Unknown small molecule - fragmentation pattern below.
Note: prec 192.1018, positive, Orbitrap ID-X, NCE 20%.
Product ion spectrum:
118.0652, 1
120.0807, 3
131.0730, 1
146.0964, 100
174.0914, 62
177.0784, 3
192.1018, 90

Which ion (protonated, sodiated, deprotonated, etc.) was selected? [M+H]+. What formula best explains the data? C11H13NO2. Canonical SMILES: CN1CC(C(=O)O)Cc2ccccc21.
